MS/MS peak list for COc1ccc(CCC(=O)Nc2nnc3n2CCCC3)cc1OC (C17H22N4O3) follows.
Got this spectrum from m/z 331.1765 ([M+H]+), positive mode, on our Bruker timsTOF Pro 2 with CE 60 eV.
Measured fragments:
- above 30% of base peak: 97.0514 [C3H5N4+] 139.0983 [C6H11N4+]
- 5-30%: 107.0496 [C7H7O+] 151.0758 [C9H11O2+]
- below 5%: 91.0544 [C7H7+] 111.0670 [C4H7N4+] 124.0747 135.0446 [C8H7O2+]
CCS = 171.4
